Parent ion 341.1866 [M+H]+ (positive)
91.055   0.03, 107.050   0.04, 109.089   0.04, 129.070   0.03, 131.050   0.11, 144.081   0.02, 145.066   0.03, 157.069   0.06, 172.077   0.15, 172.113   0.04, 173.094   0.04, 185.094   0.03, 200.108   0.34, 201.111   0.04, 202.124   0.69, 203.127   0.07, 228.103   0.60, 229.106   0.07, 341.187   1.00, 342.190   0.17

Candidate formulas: C20H24N2O3 (+1.9 ppm), C18H29O4P (-3.0 ppm), C10H22F6N6 (-5.0 ppm); 41 CHNOPSFCl formulas within 10 ppm
What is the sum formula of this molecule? C20H24N2O3
Give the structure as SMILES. C1=Cc2ccccc2OC12CCCN(C(=O)NC1CC3CCC1O3)C2
Which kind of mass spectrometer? Bruker timsTOF Pro 2
Which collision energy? 20/40/60 eV combined
Collision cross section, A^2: 176.1
